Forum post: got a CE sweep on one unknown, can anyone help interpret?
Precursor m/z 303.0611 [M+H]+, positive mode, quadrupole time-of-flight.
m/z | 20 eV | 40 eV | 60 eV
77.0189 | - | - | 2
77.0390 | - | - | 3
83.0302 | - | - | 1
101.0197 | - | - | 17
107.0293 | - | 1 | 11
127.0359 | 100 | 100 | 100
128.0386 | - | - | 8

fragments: 127.0359 C7H5F2+; 107.0293 C7H4F+
formula: C12H12F2N2O3S
smiles: CN(Cc1ccc(F)cc1F)S(=O)(=O)Cc1ccon1
